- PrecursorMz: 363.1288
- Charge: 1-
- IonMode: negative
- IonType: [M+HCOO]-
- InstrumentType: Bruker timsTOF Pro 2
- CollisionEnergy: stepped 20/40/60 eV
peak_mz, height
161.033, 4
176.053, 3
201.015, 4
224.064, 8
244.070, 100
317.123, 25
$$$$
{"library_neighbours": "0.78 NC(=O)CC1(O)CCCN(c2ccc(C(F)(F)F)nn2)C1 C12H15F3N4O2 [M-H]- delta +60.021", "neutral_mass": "318.1304", "formula": "C13H17F3N4O2", "neutral_losses": "CH2O2 (formic acid from the adduct) to 317.123", "smiles": "CNC(=O)CC1(O)CCCN(c2ccc(C(F)(F)F)nn2)C1"}
